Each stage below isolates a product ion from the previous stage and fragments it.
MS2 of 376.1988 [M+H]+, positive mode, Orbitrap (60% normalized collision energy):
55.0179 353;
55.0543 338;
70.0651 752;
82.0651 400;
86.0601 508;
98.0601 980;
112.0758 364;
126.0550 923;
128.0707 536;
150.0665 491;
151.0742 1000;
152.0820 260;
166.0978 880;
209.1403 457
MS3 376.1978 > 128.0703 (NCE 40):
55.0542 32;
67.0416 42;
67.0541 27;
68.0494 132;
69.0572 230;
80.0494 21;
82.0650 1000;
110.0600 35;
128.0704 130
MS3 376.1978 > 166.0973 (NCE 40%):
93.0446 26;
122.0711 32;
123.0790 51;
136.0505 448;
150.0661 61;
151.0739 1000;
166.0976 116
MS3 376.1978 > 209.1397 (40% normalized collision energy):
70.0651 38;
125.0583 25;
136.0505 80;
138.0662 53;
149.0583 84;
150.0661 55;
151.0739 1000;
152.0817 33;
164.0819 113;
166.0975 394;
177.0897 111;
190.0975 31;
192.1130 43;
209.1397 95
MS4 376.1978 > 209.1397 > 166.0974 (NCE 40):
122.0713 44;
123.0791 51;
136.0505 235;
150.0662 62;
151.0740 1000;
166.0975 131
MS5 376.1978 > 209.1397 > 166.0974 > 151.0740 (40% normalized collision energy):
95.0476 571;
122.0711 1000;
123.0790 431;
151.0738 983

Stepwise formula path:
C18H26N5O4+ -(C12H16N4O2)-> C6H10NO2+
C18H26N5O4+ -(C10H14N2O3)-> C8H12N3O+
C18H26N5O4+ -(C8H9NO3)-> C10H17N4O+ -(C2H5N)-> C8H12N3O+ -(CH3)-> C7H9N3O+
{"formula": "C18H25N5O4", "smiles": "COc1ccc(NC(=O)C2CCNC(=O)C2)c(N2CCN(C(C)=O)CC2)n1"}
